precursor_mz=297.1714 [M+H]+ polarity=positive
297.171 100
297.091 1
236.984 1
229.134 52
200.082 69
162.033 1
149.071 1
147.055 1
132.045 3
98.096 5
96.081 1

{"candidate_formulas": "C17H20N4O (+1.4 ppm), C9H24N6O3S (+3.6 ppm), C15H25N2O2P (-4.2 ppm); 9 CHNOPSFCl formulas within 5 ppm", "formula": "C17H20N4O", "smiles": "O=C(Nc1cccc(Cn2ccnc2)c1)N1C2CCC1CC2", "instrument": "Orbitrap ID-X", "collision_energy": "NCE 20%"}
